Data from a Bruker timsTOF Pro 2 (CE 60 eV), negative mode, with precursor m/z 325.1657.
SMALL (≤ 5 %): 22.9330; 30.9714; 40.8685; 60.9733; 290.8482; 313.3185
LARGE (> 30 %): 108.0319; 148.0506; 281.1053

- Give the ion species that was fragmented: [M-H]-
- Formula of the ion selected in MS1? C18H21N4O2-
- Identify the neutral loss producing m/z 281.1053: C3H8
- What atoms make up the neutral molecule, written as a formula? C18H22N4O2
- Output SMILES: CN(C)c1ccc(C(=O)NCc2cc(=O)[nH]c(C3CCC3)n2)cc1
- What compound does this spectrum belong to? N-[(2-cyclobutyl-6-oxo-1,6-dihydropyrimidin-4-yl)methyl]-4-(dimethylamino)benzamide
